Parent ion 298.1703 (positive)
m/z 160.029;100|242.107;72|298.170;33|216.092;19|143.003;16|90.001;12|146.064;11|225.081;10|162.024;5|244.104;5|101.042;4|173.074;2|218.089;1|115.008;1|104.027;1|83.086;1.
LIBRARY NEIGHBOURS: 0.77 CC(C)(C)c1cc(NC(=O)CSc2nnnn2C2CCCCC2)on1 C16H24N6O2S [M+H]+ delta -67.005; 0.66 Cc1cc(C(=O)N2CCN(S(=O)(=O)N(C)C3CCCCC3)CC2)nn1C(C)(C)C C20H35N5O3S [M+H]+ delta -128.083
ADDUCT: [M+H]+
FORMULA: C13H23N5OS
PRECURSOR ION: C13H24N5OS+
FRAGMENTS: 242.107 C9H16N5OS+; 216.092 C7H14N5OS+; 160.029 C3H6N5OS+; 143.003 C3H3N4OS+; 90.001 C2H4NOS+
GROUPS: amide; thioether
SMILES: CC(C)(C)NC(=O)CSc1nnnn1C1CCCCC1
INSTRUMENT: Bruker timsTOF Pro 2
COLLISION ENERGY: 20 eV
CCS: 176.0
